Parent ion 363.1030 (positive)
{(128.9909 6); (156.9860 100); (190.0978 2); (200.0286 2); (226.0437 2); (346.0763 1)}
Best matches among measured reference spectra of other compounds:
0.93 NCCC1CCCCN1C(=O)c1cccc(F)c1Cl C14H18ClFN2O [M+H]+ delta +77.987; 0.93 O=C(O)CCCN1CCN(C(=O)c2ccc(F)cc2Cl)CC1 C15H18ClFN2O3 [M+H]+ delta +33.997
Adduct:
[M+H]+
Neutral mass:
362.0946
Possible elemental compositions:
C9H18Cl2F2N8O (+2.4 ppm), C17H16ClFN4O2 (+3.2 ppm), C10H18F4N6S2 (-3.7 ppm), C10H18N8O3S2 (+3.9 ppm), C20H12F2N4O (-6.1 ppm); 122 CHNOPSFCl formulas within 10 ppm
Molecular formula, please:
C17H16ClFN4O2
Which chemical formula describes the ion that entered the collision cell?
C17H17ClFN4O2+
Deduced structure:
NC(=O)c1ccc(N2CCN(C(=O)c3ccc(F)cc3Cl)CC2)nc1
Instrument:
Bruker timsTOF Pro 2
Collision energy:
40 eV
Collision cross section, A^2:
184.6
